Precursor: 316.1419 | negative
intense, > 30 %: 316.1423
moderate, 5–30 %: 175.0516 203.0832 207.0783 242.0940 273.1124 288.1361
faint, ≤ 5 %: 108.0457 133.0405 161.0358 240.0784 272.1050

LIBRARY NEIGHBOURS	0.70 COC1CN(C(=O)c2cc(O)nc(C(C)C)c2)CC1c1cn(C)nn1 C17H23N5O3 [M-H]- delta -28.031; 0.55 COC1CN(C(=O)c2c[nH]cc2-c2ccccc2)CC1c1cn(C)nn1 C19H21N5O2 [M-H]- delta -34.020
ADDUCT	[M-H]-
FORMULA	C15H19N5O3
NAME	4-[(3S,4S)-3-methoxy-4-(1-methyl-1H-1,2,3-triazol-4-yl)pyrrolidine-1-carbonyl]-6-methylpyridin-2-ol
SMILES	COC1CN(C(=O)c2cc(C)nc(O)c2)CC1c1cn(C)nn1
INSTRUMENT	Bruker timsTOF Pro 2
COLLISION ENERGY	20/40/60 eV combined
CCS	173.6
